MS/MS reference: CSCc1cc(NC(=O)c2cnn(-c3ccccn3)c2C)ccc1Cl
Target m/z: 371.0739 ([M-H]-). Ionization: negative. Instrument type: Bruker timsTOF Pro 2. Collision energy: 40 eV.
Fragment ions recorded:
       m/z intensidad
   93.0450        100
  117.0452         18
  139.0188         19
  140.0270         58
  158.0723         99
  184.0519         13
  186.0152         54
  216.0456          4
  263.0405          5
CCS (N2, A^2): 203.8
